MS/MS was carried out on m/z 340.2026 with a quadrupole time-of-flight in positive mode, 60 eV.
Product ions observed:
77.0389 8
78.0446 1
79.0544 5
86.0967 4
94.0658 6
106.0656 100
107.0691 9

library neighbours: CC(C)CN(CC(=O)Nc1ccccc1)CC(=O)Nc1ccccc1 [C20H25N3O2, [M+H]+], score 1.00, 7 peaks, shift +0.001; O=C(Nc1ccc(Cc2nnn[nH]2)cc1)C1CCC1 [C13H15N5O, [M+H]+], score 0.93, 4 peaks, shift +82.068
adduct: [M+NH4]+
candidate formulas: C20H22N2O2 (+2.0 ppm), C19H27ClO2 (-3.7 ppm), C13H27FN4S2 (+8.2 ppm); 28 CHNOPSFCl formulas within 10 ppm
formula: C20H22N2O2
fragments: 106.0656 C7H8N+, 94.0658 C6H8N+, 79.0544 C6H7+, 77.0389 C6H5+
name: N-[(4-cyclopropylphenyl)methyl]-2-[(2-methylphenyl)formamido]acetamide
smiles: Cc1ccccc1C(=O)NCC(=O)NCc1ccc(C2CC2)cc1
